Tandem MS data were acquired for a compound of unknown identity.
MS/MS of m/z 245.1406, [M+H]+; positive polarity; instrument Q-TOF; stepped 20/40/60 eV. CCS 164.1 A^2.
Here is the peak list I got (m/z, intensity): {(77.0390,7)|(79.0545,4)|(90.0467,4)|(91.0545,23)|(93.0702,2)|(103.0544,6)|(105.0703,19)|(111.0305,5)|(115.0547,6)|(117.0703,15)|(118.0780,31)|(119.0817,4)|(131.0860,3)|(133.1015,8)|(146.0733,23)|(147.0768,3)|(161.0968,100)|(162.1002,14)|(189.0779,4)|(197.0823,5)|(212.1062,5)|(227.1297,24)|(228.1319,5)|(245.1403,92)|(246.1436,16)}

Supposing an [M+H]+ ion, M works out to 245.1406 - 1.0073 = 244.1333 Da.
Candidates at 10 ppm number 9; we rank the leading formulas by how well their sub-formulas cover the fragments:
C13H16N4O +3.7 ppm, 86%
C10H17FN4O2 -0.9 ppm, 69%
C11H21N2O2P -3.0 ppm, 37%
C5H18ClFN8 +2.6 ppm, 20%
Formula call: C13H16N4O | +3.7 ppm | RDBE 8
Product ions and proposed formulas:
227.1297 C13H15N4+, loss of water (H2O)
161.0968 C11H13O+, loss of C2H4N4
133.1015 C10H13+, loss of C3H4N4O
118.0780 C9H10+, loss of C4H7N4O
117.0703 C9H9+, loss of C4H8N4O
Assign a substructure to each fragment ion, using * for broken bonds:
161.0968 *C(=O)c1ccc(C(C)(C)C)cc1
133.1015 *c1ccc(C(C)(C)C)cc1
Top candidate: 4-tert-butyl-N-(4H-1,2,4-triazol-3-yl)benzamide, C13H16N4O, SMILES CC(C)(C)c1ccc(C(=O)Nc2nnc[nH]2)cc1
